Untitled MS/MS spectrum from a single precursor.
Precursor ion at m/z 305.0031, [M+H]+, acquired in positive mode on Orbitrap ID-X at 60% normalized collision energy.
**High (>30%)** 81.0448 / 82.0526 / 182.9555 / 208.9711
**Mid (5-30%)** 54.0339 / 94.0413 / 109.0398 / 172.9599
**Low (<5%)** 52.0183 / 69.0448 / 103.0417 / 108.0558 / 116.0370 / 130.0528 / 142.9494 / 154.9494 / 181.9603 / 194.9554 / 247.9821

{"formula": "C12H9BrN4O", "smiles": "Brc1cccc(-c2noc(Cn3ccnc3)n2)c1"}
